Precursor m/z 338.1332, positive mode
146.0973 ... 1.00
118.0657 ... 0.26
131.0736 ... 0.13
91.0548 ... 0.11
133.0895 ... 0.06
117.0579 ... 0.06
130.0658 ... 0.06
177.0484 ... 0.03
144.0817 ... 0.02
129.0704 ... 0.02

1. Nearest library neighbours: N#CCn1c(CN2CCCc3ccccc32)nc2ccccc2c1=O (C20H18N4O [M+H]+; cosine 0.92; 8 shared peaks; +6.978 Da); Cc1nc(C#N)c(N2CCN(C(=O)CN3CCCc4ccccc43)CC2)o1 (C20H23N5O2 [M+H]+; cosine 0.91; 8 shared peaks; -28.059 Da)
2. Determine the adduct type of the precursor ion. [M+H]+
3. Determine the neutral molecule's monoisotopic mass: 337.1249
4. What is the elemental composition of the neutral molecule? C19H19N3OS
5. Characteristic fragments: 91.0548 = benzyl/tropylium
6. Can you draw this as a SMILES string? CC1Cc2ccccc2N1CC(=O)Nc1sc2c(c1C#N)CCC2
7. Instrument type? Bruker timsTOF Pro 2
8. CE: 40 eV
9. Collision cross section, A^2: 181.8
